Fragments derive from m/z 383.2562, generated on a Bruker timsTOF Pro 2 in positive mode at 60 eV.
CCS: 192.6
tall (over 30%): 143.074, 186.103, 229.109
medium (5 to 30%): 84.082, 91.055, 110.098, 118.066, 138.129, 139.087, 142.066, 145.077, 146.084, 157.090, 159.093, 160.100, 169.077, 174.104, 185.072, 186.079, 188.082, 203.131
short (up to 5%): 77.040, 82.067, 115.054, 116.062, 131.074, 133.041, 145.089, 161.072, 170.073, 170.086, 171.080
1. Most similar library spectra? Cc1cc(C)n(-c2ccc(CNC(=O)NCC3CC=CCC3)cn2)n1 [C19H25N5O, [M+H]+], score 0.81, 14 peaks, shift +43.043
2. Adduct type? [M+H]+
3. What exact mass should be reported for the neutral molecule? 382.2481
4. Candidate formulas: C20H34F4O2 (-1.5 ppm), C21H30N6O (+2.1 ppm), C21H38N2S2 (+3.4 ppm); 36 CHNOPSFCl formulas within 10 ppm
5. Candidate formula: C21H30N6O
6. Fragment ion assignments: 229.109 C12H13N4O+; 203.131 C11H15N4+; 186.103 C11H12N3+; 185.072 C11H9N2O+; 169.077 C11H9N2+; 146.084 C9H10N2+; 138.129 C9H16N+; 84.082 C5H10N+
7. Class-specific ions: 84.082 = tetrahydropyridinium (piperidine type)
8. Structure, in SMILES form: C(C1CC1)N1CCC(NC(=O)NCc2ccc(-n3nc(C)cc3C)nc2)CC1
